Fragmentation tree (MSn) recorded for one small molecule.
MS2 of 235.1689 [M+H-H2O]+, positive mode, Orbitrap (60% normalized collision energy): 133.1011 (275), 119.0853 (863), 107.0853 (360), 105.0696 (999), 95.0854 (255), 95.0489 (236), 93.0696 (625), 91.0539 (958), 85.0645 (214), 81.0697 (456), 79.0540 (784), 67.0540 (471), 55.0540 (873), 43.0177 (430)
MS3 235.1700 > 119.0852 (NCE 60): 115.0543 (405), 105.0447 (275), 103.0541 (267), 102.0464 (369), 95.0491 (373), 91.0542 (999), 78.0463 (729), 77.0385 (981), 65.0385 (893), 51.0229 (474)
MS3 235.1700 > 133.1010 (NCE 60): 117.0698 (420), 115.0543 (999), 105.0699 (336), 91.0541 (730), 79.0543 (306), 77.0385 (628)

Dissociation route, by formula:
C15H23O2+ -(C6H12O2)-> C9H11+
C15H23O2+ -(C5H10O2)-> C10H13+
FORMULA	C15H24O3
CLASS	Fatty Acyls / Fatty acids and conjugates
SMILES	O=C(O)CCC(C=CC(=C)CCC(C)=O)C(C)C
